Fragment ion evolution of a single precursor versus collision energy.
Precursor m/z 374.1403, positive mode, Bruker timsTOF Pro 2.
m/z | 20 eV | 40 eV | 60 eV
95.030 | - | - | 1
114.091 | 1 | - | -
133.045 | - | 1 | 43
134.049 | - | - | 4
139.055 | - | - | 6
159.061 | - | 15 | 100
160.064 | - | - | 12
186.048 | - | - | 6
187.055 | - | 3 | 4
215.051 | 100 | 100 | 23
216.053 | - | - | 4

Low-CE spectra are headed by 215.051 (C13H8FO2+); high-CE spectra are headed by 159.061 (C11H8F+).
- What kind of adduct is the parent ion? [M+H]+
- Write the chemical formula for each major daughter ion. 215.051 C13H8FO2+; 159.061 C11H8F+
- Composition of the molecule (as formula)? C20H20FNO5
- Annotated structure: O=C(O)CN(C(=O)c1ccc(Oc2cccc(F)c2)cc1)C1CCOCC1
